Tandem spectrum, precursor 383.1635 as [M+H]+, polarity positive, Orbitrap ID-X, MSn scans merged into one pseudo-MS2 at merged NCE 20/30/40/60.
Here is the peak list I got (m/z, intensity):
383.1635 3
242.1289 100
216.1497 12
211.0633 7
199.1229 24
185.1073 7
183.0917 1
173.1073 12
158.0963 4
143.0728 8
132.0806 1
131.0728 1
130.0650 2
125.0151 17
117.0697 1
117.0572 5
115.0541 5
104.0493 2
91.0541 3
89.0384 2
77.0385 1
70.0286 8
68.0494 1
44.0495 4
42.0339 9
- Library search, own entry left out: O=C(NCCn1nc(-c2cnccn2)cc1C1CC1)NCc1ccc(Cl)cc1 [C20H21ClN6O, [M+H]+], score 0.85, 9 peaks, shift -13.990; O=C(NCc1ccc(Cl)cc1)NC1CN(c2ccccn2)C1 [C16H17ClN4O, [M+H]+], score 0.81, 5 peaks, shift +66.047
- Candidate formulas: C21H23ClN4O (+0.5 ppm), C21H31ClS2 (+1.7 ppm), C10H21F2N10O2P (+2.0 ppm); 55 CHNOPSFCl formulas within 5 ppm
- Formula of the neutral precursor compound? C21H23ClN4O
- Compound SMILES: C(CNC(=O)NCc1ccc(Cl)cc1)n1nc(C)c(-c2ccccc2)c1C
